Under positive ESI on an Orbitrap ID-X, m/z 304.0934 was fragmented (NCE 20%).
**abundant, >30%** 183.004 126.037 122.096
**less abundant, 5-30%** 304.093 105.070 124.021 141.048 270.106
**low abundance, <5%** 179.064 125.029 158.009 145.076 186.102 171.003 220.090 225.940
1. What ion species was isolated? [M+H]+
2. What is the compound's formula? C15H17N3S2
3. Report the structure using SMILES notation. CC(=NNC(=S)NCCc1ccccc1)c1cccs1
